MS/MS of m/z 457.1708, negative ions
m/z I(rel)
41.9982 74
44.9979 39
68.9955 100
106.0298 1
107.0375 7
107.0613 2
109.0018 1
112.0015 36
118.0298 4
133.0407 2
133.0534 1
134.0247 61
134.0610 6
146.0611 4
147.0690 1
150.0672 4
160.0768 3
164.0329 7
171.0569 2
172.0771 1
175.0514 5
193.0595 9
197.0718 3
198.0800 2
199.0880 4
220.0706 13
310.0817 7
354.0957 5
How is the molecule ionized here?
[M+HCOO]-
Calc. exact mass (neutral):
412.1722
Candidate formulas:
C15H29ClN4O7 (+0.3 ppm), C19H23F3N4O3 (+0.9 ppm), C24H28O4S (+4.3 ppm), C12H20F4N10O2 (+4.6 ppm); 68 CHNOPSFCl formulas within 5 ppm
Empirical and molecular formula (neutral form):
C19H23F3N4O3
What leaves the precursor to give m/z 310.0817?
C6H13NO3
Any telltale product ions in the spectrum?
41.9982 = cyanate
Resolved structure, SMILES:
CCCCOc1ccc(NC(=O)N2CCC(c3nnc(C(F)(F)F)o3)CC2)cc1
MS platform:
Orbitrap ID-X
Collision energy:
NCE 60%
